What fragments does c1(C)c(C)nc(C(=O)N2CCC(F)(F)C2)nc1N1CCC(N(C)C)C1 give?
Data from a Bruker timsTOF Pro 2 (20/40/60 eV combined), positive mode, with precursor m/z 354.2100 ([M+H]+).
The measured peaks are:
105.045=21 134.074=34 146.073=33 157.077=24 174.067=24(C9H8N3O+) 174.104=94 176.114=21 189.115=52 203.130=47 204.138=93 219.161=20 269.122=43(C12H15F2N4O+) 281.122=65(C13H15F2N4O+) 283.138=68(C13H17F2N4O+) 309.153=169(C15H19F2N4O+) 326.180=55(C15H22F2N5O+) 354.212=1000(C17H26F2N5O+)
